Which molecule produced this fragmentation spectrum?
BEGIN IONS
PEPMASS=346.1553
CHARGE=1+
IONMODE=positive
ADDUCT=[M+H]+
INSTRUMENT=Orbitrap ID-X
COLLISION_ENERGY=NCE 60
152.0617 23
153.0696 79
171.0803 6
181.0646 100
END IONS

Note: [M+H]+ assumed; M = 346.1553 - 1.0073 = 345.1480 Da.
Elemental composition C21H19N3O2 (+0.9 ppm, RDBE 14), picked from 30 formulas within 5 ppm.
The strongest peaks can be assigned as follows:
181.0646 C13H9O+, loss of C8H11N3O
153.0696 C12H9+, loss of C9H11N3O2
152.0617 C12H8+, loss of C9H12N3O2
Substructure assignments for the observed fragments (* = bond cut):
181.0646 *C(=O)c1ccc(-c2ccccc2)cc1
153.0696 *c1ccc(-c2ccccc2)cc1
152.0617 *c1ccc(-c2ccccc2)cc1
Structure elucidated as O=C(c1ccc(-c2ccccc2)cc1)N1CC(c2nc(C3CC3)no2)C1; its formula is C21H19N3O2.
